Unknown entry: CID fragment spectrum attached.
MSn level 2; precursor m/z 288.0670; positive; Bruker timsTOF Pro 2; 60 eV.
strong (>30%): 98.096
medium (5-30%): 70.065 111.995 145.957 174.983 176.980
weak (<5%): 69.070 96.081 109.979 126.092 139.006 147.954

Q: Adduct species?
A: [M+H]+
Q: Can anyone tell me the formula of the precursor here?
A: C12H16Cl2N3O+
Q: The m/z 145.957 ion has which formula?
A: C5H2Cl2N+
Q: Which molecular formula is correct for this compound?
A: C12H15Cl2N3O
Q: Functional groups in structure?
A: amide, tertiary amine, pyridine, piperidine, aryl chloride
Q: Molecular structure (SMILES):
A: O=C(CN1CCCCC1)Nc1ncc(Cl)cc1Cl
